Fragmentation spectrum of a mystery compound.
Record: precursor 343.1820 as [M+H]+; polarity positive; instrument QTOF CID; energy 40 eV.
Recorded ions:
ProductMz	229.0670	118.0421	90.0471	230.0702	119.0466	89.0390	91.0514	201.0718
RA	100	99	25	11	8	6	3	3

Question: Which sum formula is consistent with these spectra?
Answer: C20H23FN2O2
Question: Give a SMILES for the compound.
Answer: CC1CC(N)CCN1C(=O)c1cccc(COc2cccc(F)c2)c1
